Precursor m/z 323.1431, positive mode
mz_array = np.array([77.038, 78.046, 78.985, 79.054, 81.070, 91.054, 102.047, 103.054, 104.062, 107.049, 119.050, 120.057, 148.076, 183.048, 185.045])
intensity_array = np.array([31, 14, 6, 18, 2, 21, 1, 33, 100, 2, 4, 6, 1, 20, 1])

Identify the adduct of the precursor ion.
[M+H]+
Neutral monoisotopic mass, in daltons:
322.1351
What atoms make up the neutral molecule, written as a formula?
C16H22N2O3S
Elemental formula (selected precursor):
C16H23N2O3S+
Annotate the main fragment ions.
183.048 C9H11O2S+; 104.062 C8H8+; 103.054 C8H7+; 91.054 C7H7+; 77.038 C6H5+
functional_groups:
amide, sulfone, primary amine, benzene ring
SMILES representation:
CS(=O)(=O)c1ccccc1CCNC(=O)C1CC(N)C2CC12
Instrument:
Bruker timsTOF Pro 2
Which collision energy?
60 eV
Collision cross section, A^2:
169.5
